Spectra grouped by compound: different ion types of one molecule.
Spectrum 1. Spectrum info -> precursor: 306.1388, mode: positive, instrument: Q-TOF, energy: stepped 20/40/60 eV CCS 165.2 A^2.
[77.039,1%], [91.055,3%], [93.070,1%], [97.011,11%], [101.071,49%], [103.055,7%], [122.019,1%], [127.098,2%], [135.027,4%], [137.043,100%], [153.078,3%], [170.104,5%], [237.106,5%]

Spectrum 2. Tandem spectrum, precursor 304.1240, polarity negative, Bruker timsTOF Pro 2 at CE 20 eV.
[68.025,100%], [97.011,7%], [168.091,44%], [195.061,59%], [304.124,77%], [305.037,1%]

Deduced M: 305.1315 from 306.1388 as [M+H]+; 305.1313 from 304.1240 as [M-H]-.
FORMULA: C14H19N5OS
FRAGMENTS: from the [M-H]- precursor, 195.061 C9H11N2OS-; 168.091 C6H10N5O-; 97.011 C5H5S-; 68.025 C2H2N3-
SMILES: CC(Cn1cncn1)NC(=O)NC1CCCc2sccc21
NAME: 1-(4,5,6,7-tetrahydro-1-benzothiophen-4-yl)-3-[1-(1H-1,2,4-triazol-1-yl)propan-2-yl]urea
